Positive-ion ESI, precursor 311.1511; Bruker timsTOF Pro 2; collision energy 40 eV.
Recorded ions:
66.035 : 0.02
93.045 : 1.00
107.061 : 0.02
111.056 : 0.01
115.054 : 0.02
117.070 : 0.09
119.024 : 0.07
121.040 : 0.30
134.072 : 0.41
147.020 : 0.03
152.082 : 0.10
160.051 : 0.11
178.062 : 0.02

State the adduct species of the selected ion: [M+H]+
Q: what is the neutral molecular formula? C17H18N4O2
Assigned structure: CNC(=O)c1cccc(NC(=O)NC2Cc3ccccc3C2)n1
